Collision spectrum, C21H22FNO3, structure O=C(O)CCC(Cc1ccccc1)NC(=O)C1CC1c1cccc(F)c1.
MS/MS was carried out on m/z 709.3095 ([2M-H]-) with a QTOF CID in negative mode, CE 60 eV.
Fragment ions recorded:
big peaks (above 30% of base peak): [354.151 [C21H21FNO3-]]
mid-size peaks (5-30%): [91.055 [C7H7-], 131.086 [C10H11-], 175.077 [C11H11O2-], 178.067 [C10H9FNO-], 218.099 [C13H13FNO-], 310.162 [C20H21FNO-], 336.141 [C21H19FNO2-]]
small peaks (below 5%): [135.061 [C9H8F-]]
Ion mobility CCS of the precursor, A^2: 261.2
